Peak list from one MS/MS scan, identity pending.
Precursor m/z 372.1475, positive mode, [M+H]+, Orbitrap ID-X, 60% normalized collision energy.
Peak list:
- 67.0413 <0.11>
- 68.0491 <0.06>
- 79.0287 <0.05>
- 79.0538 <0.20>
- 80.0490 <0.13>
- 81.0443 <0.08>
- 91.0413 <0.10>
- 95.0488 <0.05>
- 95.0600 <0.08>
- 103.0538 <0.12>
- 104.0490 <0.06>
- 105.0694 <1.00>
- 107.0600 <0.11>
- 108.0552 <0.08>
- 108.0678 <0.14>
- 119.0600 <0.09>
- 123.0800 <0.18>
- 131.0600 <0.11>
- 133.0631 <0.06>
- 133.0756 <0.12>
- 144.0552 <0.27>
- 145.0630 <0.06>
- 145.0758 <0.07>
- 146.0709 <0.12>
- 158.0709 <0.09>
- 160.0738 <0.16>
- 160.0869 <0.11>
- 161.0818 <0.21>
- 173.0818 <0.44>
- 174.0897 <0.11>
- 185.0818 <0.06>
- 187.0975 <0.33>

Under [M+H]+, neutral M equals 372.1475 - 1.0073 = 371.1402 Da.
Neutral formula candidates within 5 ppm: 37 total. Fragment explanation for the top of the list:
C15H19F2N5O4 -0.8 ppm, 98%
C18H18FN5O3 +2.3 ppm, 98%
C18H21N5O2S -3.7 ppm, 98%
C18H21N5O2S or C15H19F2N5O4? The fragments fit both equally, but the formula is C18H21N5O2S (-3.7 ppm, RDBE 11).
So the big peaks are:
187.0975 C10H11N4+, loss of C8H11NO2S
173.0818 C9H9N4+, loss of C9H13NO2S
161.0818 C8H9N4+, loss of C10H13NO2S
160.0738 C8H8N4+, loss of C10H14NO2S
105.0694 C8H9+, loss of C10H13N5O2S
Possible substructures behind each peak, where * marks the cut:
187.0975 *CCNc1ccc(-n2cccc2)nn1
173.0818 *CNc1ccc(-n2cccc2)nn1
161.0818 *Nc1ccc(-n2cccc2)nn1
160.0738 *Nc1ccc(-n2cccc2)nn1
Pretty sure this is N-(2-((6-(1H-pyrrol-1-yl)pyridazin-3-yl)amino)ethyl)-2,5-dimethylbenzenesulfonamide, C18H21N5O2S, SMILES Cc1ccc(C)c(S(=O)(=O)NCCNc2ccc(-n3cccc3)nn2)c1.
